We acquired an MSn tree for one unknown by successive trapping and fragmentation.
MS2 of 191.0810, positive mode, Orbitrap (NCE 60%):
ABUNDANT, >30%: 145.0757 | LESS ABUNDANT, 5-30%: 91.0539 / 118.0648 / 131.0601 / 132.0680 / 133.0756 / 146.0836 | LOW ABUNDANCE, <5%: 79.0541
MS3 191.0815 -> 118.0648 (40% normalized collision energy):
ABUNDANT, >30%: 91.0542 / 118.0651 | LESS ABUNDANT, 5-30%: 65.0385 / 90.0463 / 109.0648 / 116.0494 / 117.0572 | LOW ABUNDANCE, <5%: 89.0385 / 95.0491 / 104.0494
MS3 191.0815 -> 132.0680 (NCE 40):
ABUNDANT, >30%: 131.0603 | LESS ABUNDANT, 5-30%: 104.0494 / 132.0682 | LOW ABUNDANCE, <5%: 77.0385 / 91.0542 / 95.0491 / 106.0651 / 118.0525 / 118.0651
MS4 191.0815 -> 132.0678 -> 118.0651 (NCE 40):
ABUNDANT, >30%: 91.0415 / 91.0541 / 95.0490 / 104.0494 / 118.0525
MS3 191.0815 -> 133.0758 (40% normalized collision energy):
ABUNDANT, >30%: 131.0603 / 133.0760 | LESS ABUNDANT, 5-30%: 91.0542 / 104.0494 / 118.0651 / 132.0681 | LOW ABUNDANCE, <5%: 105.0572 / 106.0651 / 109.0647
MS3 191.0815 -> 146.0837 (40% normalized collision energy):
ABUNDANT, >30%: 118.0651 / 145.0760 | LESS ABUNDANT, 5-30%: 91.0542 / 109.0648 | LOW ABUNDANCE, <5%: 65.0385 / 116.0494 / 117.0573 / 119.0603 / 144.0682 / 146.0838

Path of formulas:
C10H11N2O2+ -(C2H3O2)-> C8H8N2+ -(N)-> C8H8N+
C10H11N2O2+ -(C2H2O2)-> C8H9N2+
C10H11N2O2+ -(CHO2)-> C9H10N2+
{"adduct": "[M+H]+", "formula": "C10H10N2O2", "smiles": "Cc1ccc2c(c1)ncn2CC(=O)O"}
